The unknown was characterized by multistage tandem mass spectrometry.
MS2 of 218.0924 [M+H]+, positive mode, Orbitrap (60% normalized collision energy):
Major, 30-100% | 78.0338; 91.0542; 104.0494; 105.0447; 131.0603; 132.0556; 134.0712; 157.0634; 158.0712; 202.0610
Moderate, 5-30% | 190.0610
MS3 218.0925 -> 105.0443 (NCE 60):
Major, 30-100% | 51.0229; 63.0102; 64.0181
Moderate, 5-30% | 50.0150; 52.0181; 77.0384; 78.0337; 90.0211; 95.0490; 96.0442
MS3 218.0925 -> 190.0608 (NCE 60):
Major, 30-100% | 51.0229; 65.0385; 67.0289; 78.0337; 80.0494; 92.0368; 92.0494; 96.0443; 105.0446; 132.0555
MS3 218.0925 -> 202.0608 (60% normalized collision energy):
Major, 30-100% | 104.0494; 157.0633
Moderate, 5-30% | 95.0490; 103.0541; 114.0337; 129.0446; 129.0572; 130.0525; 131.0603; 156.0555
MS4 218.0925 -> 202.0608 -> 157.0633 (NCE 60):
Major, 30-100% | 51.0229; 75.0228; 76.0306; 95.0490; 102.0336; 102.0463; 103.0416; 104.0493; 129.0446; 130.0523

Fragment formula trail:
C11H12N3O2+ -(C2H4)-> C9H8N3O2+
C11H12N3O2+ -(CH4)-> C10H8N3O2+ -(CHO2)-> C9H7N3+
{"formula": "C11H11N3O2", "smiles": "Cn1ncc2c(C(=O)O)cc(C3CC3)nc21"}
